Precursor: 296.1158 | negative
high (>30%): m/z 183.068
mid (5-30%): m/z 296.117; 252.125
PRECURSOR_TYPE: [M-H]-
Which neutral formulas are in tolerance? C15H15N5O2 (+1.7 ppm), C13H20N3O3P (-3.9 ppm), C10H15F4N5O (+6.1 ppm), C7H20ClN9S (-6.8 ppm), C8H20N5O5P (+9.7 ppm); 26 CHNOPSFCl formulas within 10 ppm
Deduce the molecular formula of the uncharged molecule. C15H15N5O2
Interpreted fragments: 252.125 C14H14N5-; 183.068 C10H7N4-
IHD? 11
Candidate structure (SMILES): Cc1nnc2c3ccccc3c(N3CCCC3C(=O)O)nn12
Library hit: (2R)-1-{3-methyl-[1,2,4]triazolo[3,4-a]phthalazin-6-yl}pyrrolidine-2-carboxylic acid
Instrument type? Bruker timsTOF Pro 2
CE: 20 eV
Collision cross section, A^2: 172.5
